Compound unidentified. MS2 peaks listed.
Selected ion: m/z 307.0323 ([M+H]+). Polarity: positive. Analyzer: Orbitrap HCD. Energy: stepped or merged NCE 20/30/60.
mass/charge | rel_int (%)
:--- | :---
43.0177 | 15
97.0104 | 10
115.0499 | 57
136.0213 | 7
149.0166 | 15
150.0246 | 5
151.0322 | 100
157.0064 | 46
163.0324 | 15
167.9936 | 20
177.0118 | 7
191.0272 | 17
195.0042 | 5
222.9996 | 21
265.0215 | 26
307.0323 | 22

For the [M+H]+ case the neutral comes to 307.0323 - 1.0073 = 306.0250 Da.
44 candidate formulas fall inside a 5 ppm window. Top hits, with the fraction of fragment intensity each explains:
C12H10N4O2S2 +1.7 ppm, 100%
C9H11FN4O3S2 -2.1 ppm, 100%
C10H15N2O3PS2 -3.7 ppm, 100%
Parsimony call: C12H10N4O2S2 (+1.7 ppm, RDBE 10) beats C9H11FN4O3S2, which covers the fragments equally but needs more heteroatom kinds.
What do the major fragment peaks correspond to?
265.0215 C10H9N4OS2+, loss of C2H2O
222.9996 C9H7N2OS2+, loss of C3H4N2O
191.0272 C9H7N2OS+, loss of C3H4N2OS
157.0064 C5H5N2O2S+, loss of C7H6N2S
151.0322 C7H7N2S+, loss of C5H4N2O2S
Final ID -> s1c(NC(=O)CSc2nnc(C)o2)nc2ccccc12 | C12H10N4O2S2
